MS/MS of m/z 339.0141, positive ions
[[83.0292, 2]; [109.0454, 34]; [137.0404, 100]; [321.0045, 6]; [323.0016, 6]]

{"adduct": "[M+H]+", "formula": "C14H12BrFN2O2", "diagnostic_ions": "109.0454 = fluorobenzyl", "groups": "amide, benzene ring, pyridine, aryl fluoride, aryl bromide", "smiles": "N(C(=O)c1ccc(F)cc1C)c1cn(C)cc(Br)c1=O", "instrument": "Bruker timsTOF Pro 2", "collision_energy": "40 eV", "ccs": "167.8"}
